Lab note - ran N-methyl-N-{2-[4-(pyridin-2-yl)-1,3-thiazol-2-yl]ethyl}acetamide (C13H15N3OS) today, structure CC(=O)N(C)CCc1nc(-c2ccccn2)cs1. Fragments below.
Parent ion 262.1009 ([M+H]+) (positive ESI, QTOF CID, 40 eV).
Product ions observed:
92.0506:27 136.0224:674 177.0494:76[C9H9N2S+] 189.0487:999[C10H9N2S+]
Collision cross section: 151.9
